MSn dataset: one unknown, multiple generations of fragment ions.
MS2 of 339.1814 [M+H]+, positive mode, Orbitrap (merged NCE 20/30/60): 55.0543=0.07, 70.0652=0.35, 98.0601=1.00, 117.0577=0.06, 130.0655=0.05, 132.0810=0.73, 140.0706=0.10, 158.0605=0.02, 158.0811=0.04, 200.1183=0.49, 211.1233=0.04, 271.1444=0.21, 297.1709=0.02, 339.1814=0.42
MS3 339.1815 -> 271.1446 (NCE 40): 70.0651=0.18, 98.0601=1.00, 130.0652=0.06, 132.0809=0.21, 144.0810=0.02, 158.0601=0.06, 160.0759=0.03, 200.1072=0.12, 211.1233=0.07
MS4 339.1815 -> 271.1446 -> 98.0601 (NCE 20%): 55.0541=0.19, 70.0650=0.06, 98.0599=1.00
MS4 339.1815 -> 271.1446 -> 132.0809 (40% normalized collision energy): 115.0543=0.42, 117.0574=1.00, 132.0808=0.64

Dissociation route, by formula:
C19H23N4O2+ -(C3H4N2)-> C16H19N2O2+ -(C11H11NO)-> C5H8NO+
C19H23N4O2+ -(C3H4N2)-> C16H19N2O2+ -(C7H9NO2)-> C9H10N+
formula	C19H22N4O2
smiles	CC(=O)N1CCC(C(=O)N2CC(n3cccn3)Cc3ccccc32)C1
